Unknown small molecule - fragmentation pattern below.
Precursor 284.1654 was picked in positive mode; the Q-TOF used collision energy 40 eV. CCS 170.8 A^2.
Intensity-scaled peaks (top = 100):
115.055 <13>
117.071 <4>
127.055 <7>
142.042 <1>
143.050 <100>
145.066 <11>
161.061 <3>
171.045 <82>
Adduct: [M+H]+. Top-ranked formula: C18H21NO2. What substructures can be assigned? amide; phenol; benzene ring. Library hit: N-(2-cyclopropyl-2-methylpropyl)-6-hydroxynaphthalene-1-carboxamide. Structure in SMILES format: c1(O)ccc2c(C(=O)NCC(C)(C)C3CC3)cccc2c1.
